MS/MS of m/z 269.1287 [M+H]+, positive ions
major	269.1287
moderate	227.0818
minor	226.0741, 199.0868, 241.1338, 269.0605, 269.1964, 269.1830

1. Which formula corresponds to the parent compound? C16H16N2O2
2. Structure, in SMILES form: CC(C)Oc1ccccc1-c1cnc2c(c1)CC(=O)N2
3. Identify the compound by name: 5-[2-(propan-2-yloxy)phenyl]-1H,2H,3H-pyrrolo[2,3-b]pyridin-2-one
4. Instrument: Orbitrap ID-X
5. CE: NCE 20
